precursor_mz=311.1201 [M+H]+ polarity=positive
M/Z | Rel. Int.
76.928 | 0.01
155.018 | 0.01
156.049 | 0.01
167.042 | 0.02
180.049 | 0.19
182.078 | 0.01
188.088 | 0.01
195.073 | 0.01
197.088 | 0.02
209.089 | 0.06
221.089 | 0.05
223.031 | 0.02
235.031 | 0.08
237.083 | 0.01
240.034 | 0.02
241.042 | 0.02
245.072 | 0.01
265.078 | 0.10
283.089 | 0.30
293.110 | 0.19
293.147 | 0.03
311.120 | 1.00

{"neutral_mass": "310.1129", "candidate_formulas": "C15H16F2N2O3 (-0.2 ppm), C19H19O2P (+1.8 ppm), C8H16F2N8OS (-2.5 ppm), C18H15FN2O2 (+3.4 ppm); 26 CHNOPSFCl formulas within 5 ppm", "formula": "C15H16F2N2O3", "fragments": "293.110 C15H15F2N2O2+, 283.089 C13H13F2N2O3+, 265.078 C13H11F2N2O2+", "neutral_losses": "H2O (water) to 293.110; C2H4 (ethylene) to 283.089", "rdbe": "8", "smiles": "CCCNc1c(F)cc2c(=O)c(C(=O)O)cn(CC)c2c1F", "instrument": "Orbitrap ID-X", "collision_energy": "NCE 20/60 merged"}
